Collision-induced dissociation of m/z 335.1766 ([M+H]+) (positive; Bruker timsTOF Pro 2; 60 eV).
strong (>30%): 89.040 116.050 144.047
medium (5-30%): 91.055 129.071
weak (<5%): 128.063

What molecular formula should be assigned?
C21H22N2O2
Structure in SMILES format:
N#CCc1cccc(C(=O)N2CCCC2(CO)Cc2ccccc2)c1
Name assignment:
2-{3-[2-benzyl-2-(hydroxymethyl)pyrrolidine-1-carbonyl]phenyl}acetonitrile
